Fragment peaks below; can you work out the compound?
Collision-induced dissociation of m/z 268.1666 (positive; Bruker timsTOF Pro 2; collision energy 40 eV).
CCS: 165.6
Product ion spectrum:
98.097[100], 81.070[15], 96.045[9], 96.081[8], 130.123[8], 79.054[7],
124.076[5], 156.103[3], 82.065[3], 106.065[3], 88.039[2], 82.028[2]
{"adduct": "[M+H]+", "neutral_mass": "267.1583", "precursor_ion": "C13H22N3O3+", "formula": "C13H21N3O3", "groups": "methoxy, urea, piperidine", "smiles": "O(C)CC1CCN(C(=O)NCc2cc(C)no2)CC1"}
